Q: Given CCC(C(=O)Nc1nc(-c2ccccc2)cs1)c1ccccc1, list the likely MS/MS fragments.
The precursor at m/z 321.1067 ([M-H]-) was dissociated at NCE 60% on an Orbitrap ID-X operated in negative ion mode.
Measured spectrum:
INTENSE [above 30% of base peak]	133.011,145.040,174.025 [C9H6N2S-],175.033 [C9H7N2S-],187.087
